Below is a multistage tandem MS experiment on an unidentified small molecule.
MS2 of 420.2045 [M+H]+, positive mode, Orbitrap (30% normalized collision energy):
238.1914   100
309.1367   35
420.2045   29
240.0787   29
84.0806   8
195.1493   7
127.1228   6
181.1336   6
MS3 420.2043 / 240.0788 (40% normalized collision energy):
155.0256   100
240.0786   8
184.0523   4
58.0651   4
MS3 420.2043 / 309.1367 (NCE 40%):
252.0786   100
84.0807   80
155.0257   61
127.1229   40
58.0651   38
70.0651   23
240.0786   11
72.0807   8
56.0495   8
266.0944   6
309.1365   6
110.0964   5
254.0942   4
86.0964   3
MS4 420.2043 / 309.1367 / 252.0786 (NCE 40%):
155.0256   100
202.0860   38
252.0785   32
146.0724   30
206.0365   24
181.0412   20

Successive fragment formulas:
C22H31ClN3O3+, minus C10H16N2O gives C12H15ClNO2+
C22H31ClN3O3+, minus C6H9NO gives C16H22ClN2O2+, minus C3H7N gives C13H15ClNO2+
Question: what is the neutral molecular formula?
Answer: C22H30ClN3O3
Question: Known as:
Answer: 3-{4-[2-(3-CHLORO-4-METHOXYPHENYL)ACETYL]-1,4-DIAZEPAN-1-YL}-1-(CYCLOPROPYLMETHYL)PYRROLIDIN-2-ONE
Question: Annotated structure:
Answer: COc1ccc(CC(=O)N2CCCN(C3CCN(CC4CC4)C3=O)CC2)cc1Cl
